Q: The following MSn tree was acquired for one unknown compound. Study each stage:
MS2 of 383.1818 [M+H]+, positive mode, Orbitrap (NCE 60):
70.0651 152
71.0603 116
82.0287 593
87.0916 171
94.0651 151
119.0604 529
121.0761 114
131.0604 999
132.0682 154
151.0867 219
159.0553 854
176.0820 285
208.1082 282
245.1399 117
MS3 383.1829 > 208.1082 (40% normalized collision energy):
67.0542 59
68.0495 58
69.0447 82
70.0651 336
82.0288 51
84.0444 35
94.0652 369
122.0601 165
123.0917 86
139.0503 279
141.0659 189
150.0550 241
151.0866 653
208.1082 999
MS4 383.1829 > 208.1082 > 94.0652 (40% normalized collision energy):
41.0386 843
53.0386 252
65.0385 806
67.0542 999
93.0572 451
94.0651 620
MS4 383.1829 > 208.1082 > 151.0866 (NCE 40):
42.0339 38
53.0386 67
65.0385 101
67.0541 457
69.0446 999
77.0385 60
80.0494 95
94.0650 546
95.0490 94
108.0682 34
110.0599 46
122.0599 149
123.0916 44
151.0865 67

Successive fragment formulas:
C19H23N6O3+ -(C9H9N3O)-> C10H14N3O2+ -(C4H6N2O2)-> C6H8N+
C19H23N6O3+ -(C9H9N3O)-> C10H14N3O2+ -(C2H3NO)-> C8H11N2O+
Formula: C19H22N6O3
Smiles: Cn1c(N2CCC(NC(=O)Cn3cnc4ccccc43)C2)cc(=O)n(C)c1=O
